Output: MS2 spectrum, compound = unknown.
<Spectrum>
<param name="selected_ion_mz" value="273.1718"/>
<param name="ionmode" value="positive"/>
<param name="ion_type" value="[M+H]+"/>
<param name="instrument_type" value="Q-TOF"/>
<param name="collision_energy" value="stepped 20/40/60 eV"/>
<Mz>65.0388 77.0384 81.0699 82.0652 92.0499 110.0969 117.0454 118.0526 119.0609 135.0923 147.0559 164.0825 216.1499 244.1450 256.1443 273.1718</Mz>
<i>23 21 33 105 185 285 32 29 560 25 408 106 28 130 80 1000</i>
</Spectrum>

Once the [M+H]+ adduct is accounted for, M = 273.1718 - 1.0073 = 272.1645 Da.
Candidate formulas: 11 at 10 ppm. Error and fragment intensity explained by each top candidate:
C12H21FN4O2 -1.2 ppm, 33%
C15H20N4O +3.0 ppm, 100%
C13H25N2O2P -3.1 ppm, 33%
C8H17FN10 +8.7 ppm, 67%
Best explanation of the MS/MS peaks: C15H20N4O (+3.0 ppm, RDBE 8).
How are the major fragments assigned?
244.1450 C14H18N3O+, loss of CH3N
164.0825 C8H10N3O+, loss of C7H11N
147.0559 C8H7N2O+, loss of C7H14N2
119.0609 C7H7N2+, loss of C8H14N2O
110.0969 C7H12N+, loss of C8H9N3O
92.0499 C6H6N+, loss of C9H15N3O
82.0652 C5H8N+, loss of C10H13N3O
Matched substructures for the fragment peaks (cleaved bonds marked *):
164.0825 *NC(=O)c1ccnc2c1CCN2
147.0559 *C(=O)c1ccnc2c1CCN2
119.0609 *c1ccnc2c1CCN2
110.0969 *C1CCNC12CCC2
Formula C15H20N4O - structure N(C(=O)c1ccnc2c1CCN2)C1CCNC12CCC2.
